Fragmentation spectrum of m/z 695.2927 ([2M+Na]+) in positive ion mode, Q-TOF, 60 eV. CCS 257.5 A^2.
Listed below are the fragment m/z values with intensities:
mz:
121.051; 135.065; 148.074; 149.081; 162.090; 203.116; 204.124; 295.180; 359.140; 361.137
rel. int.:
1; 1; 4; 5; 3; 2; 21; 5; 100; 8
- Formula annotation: C17H24N2O3S
- Count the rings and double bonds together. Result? 7
- Functional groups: amide, sulfonamide, benzene ring, piperidine, pyrrolidine
- Elucidated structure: O=C(C1CCCN(S(=O)(=O)Cc2ccccc2)C1)N1CCCC1
